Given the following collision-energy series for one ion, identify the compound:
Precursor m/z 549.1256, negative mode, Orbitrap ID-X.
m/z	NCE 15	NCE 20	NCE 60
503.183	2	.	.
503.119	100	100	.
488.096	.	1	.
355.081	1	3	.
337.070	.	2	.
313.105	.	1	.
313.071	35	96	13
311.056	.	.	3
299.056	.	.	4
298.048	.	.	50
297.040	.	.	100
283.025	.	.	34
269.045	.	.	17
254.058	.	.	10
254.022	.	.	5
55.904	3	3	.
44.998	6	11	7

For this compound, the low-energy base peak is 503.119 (C24H23O12-) and the high-energy base peak is 297.040 (C16H9O6-).
Which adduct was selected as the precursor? [M+HCOO]-. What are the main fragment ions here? 503.119 C24H23O12-; 313.071 C17H13O6-; 298.048 C16H10O6-; 297.040 C16H9O6-; 269.045 C15H9O5-; 254.058 C15H10O4-; 44.998 CHO2-. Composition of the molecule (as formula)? C24H24O12. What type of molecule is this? Phenylpropanoids and polyketides > Flavonoids. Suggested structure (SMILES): COC(=O)C1OC(Oc2cc3oc(-c4ccc(OC)cc4)cc(=O)c3c(O)c2OC)C(O)C(O)C1O. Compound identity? Comanthosid A.
